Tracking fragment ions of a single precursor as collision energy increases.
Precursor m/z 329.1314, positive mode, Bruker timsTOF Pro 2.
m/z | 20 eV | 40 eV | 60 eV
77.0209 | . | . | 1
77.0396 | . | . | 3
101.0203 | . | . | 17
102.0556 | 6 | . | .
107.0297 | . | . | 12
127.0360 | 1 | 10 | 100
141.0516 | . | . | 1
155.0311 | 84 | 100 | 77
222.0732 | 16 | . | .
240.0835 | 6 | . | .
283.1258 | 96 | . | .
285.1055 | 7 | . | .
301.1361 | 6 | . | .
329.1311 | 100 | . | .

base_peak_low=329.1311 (C15H19F2N2O4+); base_peak_high=127.0360 (C7H5F2+)
adduct	[M+H]+
formula	C15H18F2N2O4
name	2-{[(4R)-1-(2,5-difluoro-4-methylbenzoyl)-4-hydroxypyrrolidin-3-yl](methyl)amino}acetic acid
smiles	Cc1cc(F)c(C(=O)N2CC(O)C(N(C)CC(=O)O)C2)cc1F
